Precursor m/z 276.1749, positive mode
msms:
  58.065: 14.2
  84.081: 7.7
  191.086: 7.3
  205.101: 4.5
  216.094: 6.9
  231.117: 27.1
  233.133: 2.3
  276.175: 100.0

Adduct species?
[M+H]+
Candidate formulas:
C20H21N (+0.8 ppm), C12H22F5N (+1.4 ppm), C12H25N3O2S (+3.2 ppm); 6 CHNOPSFCl formulas within 5 ppm
Which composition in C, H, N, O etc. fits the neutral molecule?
C20H21N
Motif-indicating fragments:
58.065 = dimethyliminium
Connectivity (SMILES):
CN(C)CCC=C1c2ccccc2C=Cc2ccccc21
Name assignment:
cyclobenzaprine
Which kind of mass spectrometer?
Orbitrap ID-X
Collision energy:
NCE 20%
